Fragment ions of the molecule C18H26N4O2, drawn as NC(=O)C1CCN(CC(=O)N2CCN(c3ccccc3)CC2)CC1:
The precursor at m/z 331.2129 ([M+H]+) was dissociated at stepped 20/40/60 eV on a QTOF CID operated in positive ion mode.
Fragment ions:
strong (>30%): 331.2134 [C18H27N4O2+] 141.1029 [C7H13N2O+]
medium (5-30%): 314.1866 [C18H24N3O2+] 126.0919 [C7H12NO+] 124.0764 [C7H10NO+] 112.0762 [C6H10NO+] 98.0605 [C5H8NO+] 96.0813 [C6H10N+]
Collision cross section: 188.5
